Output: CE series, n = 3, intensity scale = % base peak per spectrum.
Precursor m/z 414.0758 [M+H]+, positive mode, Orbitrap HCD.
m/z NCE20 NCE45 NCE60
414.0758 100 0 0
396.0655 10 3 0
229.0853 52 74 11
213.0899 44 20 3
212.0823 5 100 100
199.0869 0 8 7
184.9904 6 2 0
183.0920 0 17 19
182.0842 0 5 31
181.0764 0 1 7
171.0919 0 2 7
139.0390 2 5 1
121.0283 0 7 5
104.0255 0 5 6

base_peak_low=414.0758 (C19H16N3O6S+); base_peak_high=212.0823 (C12H10N3O+)
Q: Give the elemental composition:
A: C19H15N3O6S
Q: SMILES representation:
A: Cc1cc([N+](=O)[O-])c(NS(=O)(=O)c2cccc(C(=O)O)c2)cc1-c1cccnc1
Q: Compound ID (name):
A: Alofanib
